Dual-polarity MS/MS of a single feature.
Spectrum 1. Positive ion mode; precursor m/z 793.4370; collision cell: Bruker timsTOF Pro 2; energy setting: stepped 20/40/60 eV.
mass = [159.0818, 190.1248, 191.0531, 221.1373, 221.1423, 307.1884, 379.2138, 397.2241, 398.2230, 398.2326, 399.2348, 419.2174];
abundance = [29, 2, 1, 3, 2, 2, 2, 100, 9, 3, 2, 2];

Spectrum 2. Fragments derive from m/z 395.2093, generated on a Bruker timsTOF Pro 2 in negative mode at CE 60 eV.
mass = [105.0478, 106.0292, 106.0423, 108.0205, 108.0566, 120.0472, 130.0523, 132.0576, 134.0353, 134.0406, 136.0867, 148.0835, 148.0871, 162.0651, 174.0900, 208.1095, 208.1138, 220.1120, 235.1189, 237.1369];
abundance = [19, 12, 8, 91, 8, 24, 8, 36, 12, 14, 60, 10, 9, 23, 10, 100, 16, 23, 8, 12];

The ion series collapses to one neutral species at 396.2149 from 793.4370 as [2M+H]+, 396.2166 from 395.2093 as [M-H]-.
Q: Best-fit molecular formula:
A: C22H28N4O3
Q: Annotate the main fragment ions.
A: from the [M-H]- precursor, 237.1369 C11H17N4O2-; 132.0576 C7H6N3-; 120.0472 C7H6NO-; 108.0205 C4H2N3O-; 105.0478 C6H5N2-
Q: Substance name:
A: 2-methoxy-N-{3-[1-(5,6,7,8-tetrahydronaphthalene-2-carbonyl)piperidin-3-yl]-1H-pyrazol-4-yl}acetamide
Q: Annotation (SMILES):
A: COCC(=O)Nc1c[nH]nc1C1CCCN(C(=O)c2ccc3c(c2)CCCC3)C1
